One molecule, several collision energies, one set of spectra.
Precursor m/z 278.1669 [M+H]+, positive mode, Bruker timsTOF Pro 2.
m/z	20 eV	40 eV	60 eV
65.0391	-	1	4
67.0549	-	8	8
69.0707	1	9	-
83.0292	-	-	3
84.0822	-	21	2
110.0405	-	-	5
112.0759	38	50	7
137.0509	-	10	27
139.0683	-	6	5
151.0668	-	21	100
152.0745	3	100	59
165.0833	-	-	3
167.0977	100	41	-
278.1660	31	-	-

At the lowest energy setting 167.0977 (C9H12FN2+) is the base peak; at the highest, 151.0668 (C8H8FN2+) is.
- Write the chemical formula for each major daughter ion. 167.0977 C9H12FN2+; 152.0745 C8H9FN2+; 151.0668 C8H8FN2+; 137.0509 C7H6FN2+; 112.0759 C6H10NO+; 84.0822 C5H10N+
- Formula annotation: C15H20FN3O
- Please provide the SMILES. CN1CCN(C(=O)C2CCC(N)C2)c2ccc(F)cc21
